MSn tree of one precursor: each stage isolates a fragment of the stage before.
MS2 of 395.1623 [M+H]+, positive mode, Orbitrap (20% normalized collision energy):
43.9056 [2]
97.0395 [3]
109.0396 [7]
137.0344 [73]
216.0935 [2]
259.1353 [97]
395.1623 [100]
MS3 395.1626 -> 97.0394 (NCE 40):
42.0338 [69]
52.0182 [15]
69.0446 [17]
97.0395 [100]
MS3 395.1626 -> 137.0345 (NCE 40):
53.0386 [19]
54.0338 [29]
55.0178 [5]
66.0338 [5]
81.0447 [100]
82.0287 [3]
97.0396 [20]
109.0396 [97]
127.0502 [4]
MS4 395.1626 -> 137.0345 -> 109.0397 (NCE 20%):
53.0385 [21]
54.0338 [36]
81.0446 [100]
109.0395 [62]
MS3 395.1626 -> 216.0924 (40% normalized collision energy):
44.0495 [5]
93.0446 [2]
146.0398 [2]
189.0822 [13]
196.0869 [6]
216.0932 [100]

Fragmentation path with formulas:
C20H20FN6O2+ -(C16H15FN4O)-> C4H5N2O+
C20H20FN6O2+ -(C14H15FN4)-> C6H5N2O2+ -(CO)-> C5H5N2O+
C20H20FN6O2+ -(C8H9N3O2)-> C12H11FN3+
- Molecular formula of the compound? C20H19FN6O2
- Which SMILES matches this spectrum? O=C(Cn1ncccc1=O)N1CCN(c2ncnc(-c3ccccc3)c2F)CC1
